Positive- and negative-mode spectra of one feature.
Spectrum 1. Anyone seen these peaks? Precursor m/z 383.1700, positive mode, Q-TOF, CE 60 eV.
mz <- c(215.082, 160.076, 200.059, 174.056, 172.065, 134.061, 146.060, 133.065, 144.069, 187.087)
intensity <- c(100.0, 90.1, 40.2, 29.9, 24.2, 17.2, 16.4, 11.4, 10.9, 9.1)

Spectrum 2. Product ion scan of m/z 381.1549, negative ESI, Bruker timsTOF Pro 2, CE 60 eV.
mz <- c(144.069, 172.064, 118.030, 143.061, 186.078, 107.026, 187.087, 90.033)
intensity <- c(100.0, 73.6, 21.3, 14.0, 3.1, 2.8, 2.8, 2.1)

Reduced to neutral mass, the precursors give 382.1627 from 383.1700 as [M+H]+, 382.1622 from 381.1549 as [M-H]-.
Q: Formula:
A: C18H21F3N4O2
Q: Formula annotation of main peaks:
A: from the [M-H]- precursor, 172.064 C10H8N2O-, 144.069 C9H8N2-, 143.061 C9H7N2-
Q: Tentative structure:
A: COc1cccc(-c2nc(C(=O)NC3CCN(CC(F)(F)F)C3)c(C)[nH]2)c1
